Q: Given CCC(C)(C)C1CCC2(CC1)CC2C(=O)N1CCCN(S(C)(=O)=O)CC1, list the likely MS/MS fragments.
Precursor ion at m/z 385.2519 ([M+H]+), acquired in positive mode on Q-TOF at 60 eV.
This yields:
77.039 34
79.055 59
81.070 93
83.050 28
91.055 100
93.070 60
95.086 84
99.092 37
101.108 59
105.070 82
107.086 66
109.066 48
109.102 66
119.086 57
121.102 22
123.081 18
123.117 18
133.102 40
147.117 16
179.086 79
CCS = 196.3
